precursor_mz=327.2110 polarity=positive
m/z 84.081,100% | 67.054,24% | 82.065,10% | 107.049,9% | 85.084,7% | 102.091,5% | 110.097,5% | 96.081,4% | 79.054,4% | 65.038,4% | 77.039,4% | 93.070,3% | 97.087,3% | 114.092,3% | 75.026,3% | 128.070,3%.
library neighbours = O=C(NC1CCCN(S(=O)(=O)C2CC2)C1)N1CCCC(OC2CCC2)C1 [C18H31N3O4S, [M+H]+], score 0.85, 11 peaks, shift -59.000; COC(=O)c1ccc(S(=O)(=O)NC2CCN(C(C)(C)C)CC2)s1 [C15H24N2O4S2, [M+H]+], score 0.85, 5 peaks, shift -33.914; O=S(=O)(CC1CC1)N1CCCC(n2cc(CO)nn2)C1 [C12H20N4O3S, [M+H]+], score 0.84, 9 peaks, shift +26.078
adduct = [M+H]+
neutral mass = 326.2028
formula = C17H30N2O2S
precursor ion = C17H31N2O2S+
rdbe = 4
smiles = CCSC1CCC(NC(=O)N2CCC(OCC3CC3)CC2)C1
instrument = Bruker timsTOF Pro 2
collision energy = 60 eV
ccs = 185.5
